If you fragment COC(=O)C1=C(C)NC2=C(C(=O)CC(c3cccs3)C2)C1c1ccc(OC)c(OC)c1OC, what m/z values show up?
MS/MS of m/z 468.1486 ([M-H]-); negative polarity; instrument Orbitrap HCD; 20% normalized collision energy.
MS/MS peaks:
216.0653 = 32
266.0797 = 6
300.0688 = 100 <C16H14NO3S->
468.1480 = 28 <C25H26NO6S->
